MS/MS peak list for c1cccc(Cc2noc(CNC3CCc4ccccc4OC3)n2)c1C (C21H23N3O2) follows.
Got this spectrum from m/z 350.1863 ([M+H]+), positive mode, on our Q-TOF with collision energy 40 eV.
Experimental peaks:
91.0546 (52), 105.0703 (16), 117.0702 (33), 119.0860 (13), 145.0652 (59), 147.0826 (59), 161.0840 (12), 176.1076 (100)
